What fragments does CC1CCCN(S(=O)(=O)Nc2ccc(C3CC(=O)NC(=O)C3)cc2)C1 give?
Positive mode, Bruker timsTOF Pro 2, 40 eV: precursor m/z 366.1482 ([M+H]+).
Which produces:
133.065/100 <C9H9O+>, 132.081/94 <C9H10N+>, 98.096/90 <C6H12N+>, 160.076/79 <C10H10NO+>, 203.082/69 <C11H11N2O2+>, 158.060/58 <C10H8NO+>, 161.071/53 <C9H9N2O+>, 175.087/46 <C10H11N2O+>
